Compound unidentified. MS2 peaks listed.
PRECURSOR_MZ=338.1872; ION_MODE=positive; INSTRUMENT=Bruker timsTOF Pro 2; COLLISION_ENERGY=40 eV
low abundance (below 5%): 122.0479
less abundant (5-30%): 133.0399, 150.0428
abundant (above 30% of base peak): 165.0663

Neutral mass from [M+H]+: 338.1872 - 1.0073 = 337.1799 Da.
The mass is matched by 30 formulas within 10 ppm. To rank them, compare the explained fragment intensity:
C17H24FN3O3 -0.7 ppm, 100%
C20H23N3O2 +2.7 ppm, 100%
C17H27N3O2S -7.3 ppm, 100%
C10H21F2N9O2 +3.8 ppm, 16%
Fragment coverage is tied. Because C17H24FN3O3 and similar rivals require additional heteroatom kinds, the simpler C20H23N3O2 is chosen (+2.7 ppm; RDBE 11).
Diagnostic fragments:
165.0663 C8H9N2O2+, loss of C12H15N
150.0428 C7H6N2O2+, loss of C13H18N
133.0399 C7H5N2O+, loss of C13H19NO
Substructure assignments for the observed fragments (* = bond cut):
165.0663 *C(=O)Nc1ccc(OC)nc1C
133.0399 *C(=O)Nc1ccc(*)nc1C
Record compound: N-(6-methoxy-2-methylpyridin-3-yl)-1-phenyl-2-azaspiro[3.3]heptane-2-carboxamide [C20H23N3O2] COc1ccc(NC(=O)N2CC3(CCC3)C2c2ccccc2)c(C)n1
